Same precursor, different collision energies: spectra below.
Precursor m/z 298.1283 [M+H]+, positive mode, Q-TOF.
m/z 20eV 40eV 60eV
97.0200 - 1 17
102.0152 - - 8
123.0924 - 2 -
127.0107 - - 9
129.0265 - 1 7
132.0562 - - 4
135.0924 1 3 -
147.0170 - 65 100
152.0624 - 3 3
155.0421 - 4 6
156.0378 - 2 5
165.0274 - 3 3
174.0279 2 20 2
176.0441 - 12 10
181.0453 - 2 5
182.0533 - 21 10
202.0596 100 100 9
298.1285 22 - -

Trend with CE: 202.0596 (C8H7F3N3+) dominant early, 147.0170 (C5H2F3N2+) dominant late.
Q: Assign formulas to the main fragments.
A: 202.0596 C8H7F3N3+, 182.0533 C8H6F2N3+, 176.0441 C6H5F3N3+, 174.0279 C6H3F3N3+, 147.0170 C5H2F3N2+
Q: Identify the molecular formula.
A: C13H14F3N5
Q: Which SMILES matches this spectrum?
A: Cc1cc(C)n(C2CN(c3nccc(C(F)(F)F)n3)C2)n1
